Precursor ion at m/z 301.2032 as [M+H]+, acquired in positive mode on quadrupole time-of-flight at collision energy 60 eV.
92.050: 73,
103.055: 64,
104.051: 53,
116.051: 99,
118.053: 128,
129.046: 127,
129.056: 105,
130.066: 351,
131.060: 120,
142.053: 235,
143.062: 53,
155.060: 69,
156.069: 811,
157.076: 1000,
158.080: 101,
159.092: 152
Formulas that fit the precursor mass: C9H26ClFN8 (+2.1 ppm), C17H24N4O (+3.0 ppm), C11H26F2N4O3 (-4.6 ppm), C14H28N4OS (-8.2 ppm); 11 CHNOPSFCl formulas within 10 ppm
Formula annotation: C17H24N4O
What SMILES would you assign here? Cc1nc2ccccc2nc1CN1CCOC(CN(C)C)C1
